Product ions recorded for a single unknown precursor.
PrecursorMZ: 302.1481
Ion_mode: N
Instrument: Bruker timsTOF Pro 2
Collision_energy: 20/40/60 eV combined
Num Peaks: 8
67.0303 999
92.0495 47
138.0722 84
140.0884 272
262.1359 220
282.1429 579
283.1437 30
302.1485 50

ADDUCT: [M-H]-
FORMULA: C14H20F3N3O
SMILES: O=C(CCn1cccn1)NC1CCCCC1CC(F)(F)F
